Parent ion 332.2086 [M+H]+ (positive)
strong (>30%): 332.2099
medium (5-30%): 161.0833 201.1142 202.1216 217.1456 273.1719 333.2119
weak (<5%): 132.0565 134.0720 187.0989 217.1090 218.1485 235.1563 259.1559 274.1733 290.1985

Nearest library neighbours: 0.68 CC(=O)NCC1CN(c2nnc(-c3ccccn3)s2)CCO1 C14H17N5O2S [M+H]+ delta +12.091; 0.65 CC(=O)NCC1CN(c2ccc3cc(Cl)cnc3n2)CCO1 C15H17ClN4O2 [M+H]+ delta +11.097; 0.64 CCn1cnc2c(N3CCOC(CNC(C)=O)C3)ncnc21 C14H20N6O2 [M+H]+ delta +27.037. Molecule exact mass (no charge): 331.2008. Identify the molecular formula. C17H25N5O2. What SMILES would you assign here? CC(=O)NCC1CN(c2nccn3nc(C(C)(C)C)cc23)CCO1. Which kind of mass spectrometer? Bruker timsTOF Pro 2. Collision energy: 20/40/60 eV combined. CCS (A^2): 184.5.
